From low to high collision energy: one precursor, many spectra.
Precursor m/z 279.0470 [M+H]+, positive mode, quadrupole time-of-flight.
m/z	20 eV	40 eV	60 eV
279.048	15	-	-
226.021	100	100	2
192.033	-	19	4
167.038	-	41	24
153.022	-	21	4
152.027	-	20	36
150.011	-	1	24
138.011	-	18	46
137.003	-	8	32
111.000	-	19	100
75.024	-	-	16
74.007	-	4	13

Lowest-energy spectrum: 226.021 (C9H9ClN3S+) on top. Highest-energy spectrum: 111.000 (C6H4Cl+) on top.
fragments: 226.021 C9H9ClN3S+, 192.033 C9H7ClN3+, 153.022 C5H5N4S+, 111.000 C6H4Cl+, 75.024 C6H3+
formula: C12H11ClN4S
smiles: Cn1c(SCCC#N)nnc1-c1ccc(Cl)cc1
